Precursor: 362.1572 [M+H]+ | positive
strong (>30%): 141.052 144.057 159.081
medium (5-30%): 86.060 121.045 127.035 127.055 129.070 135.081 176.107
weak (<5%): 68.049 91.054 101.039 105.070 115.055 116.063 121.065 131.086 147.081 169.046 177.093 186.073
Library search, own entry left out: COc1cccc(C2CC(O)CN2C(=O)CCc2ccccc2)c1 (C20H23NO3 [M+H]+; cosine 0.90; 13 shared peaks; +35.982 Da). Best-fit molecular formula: C20H21F2NO3. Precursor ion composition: C20H22F2NO3+. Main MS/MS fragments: 176.107 C11H14NO+, 144.057 C10H8O+, 141.052 C8H7F2+. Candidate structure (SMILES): c1ccc(OC)cc1C1CC(O)CN1C(=O)CCc1cc(F)ccc1F. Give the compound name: 3-(2,5-difluorophenyl)-1-[4-hydroxy-2-(3-methoxyphenyl)pyrrolidin-1-yl]propan-1-one. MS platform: Bruker timsTOF Pro 2. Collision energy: 40 eV. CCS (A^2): 179.1.
